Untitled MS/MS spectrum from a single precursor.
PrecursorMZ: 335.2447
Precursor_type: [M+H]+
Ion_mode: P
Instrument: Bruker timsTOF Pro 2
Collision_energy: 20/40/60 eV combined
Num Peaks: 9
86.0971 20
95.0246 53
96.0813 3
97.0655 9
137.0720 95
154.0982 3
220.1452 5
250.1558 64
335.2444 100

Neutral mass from [M+H]+: 335.2447 - 1.0073 = 334.2374 Da.
The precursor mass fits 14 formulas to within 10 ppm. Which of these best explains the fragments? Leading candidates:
C18H30N4O2 +1.6 ppm, 100%
C15H31FN4O3 -1.8 ppm, 100%
C13H31ClN8 +4.2 ppm, 95%
Parsimony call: C18H30N4O2 (+1.6 ppm, RDBE 6) beats C15H31FN4O3, which covers the fragments equally but needs more heteroatom kinds.
Explained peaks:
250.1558 C13H20N3O2+, loss of piperidine (C5H11N)
137.0720 C7H9N2O+, loss of C11H22N2O
97.0655 C6H9O+, loss of C12H22N4O
95.0246 C4H3N2O+, loss of C14H28N2O
86.0971 C5H12N+, loss of C13H19N3O2
Likely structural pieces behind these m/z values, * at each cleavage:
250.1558 *C1(CNC(=O)c2cnn(CCC)c2)CCOCC1
137.0720 *C(=O)c1cnn(CCC)c1
97.0655 *CC1(*)CCOCC1
95.0246 *C(=O)c1cnn(*)c1
Matched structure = N-{[4-(piperidin-1-yl)oxan-4-yl]methyl}-1-propyl-1H-pyrazole-4-carboxamide, C18H30N4O2, O1CCC(CNC(=O)c2cnn(CCC)c2)(N2CCCCC2)CC1
